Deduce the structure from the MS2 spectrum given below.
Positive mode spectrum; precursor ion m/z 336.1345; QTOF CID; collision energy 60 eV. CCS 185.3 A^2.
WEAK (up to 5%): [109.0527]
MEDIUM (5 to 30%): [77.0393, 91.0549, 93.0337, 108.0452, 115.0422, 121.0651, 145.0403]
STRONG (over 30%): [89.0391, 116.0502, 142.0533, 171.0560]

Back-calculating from [M+H]+, 336.1345 - 1.0073 yields a neutral mass of 335.1272 Da.
Filtering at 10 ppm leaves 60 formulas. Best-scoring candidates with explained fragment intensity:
C19H17N3O3 +0.7 ppm, 100%
C12H17N9OS -1.4 ppm, 100%
C16H18FN3O4 -2.7 ppm, 100%
Candidate C19H17N3O3 preferred (+0.7 ppm, RDBE 13); candidates such as C12H17N9OS achieve the same coverage only with more heteroatom kinds.
Can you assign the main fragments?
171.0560 C10H7N2O+, loss of C9H11NO2
142.0533 C9H6N2+, loss of C10H12NO3
116.0502 C8H6N+, loss of C11H12N2O3
89.0391 C7H5+, loss of C12H13N3O3
77.0393 C6H5+, loss of C13H13N3O3; phenyl
Substructures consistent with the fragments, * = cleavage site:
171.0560 *c1nn(-c2ccccc2)ccc1=O
77.0393 *c1ccccc1
Match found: C19H17N3O3 / CCOc1ccc(NC(=O)c2nn(-c3ccccc3)ccc2=O)cc1
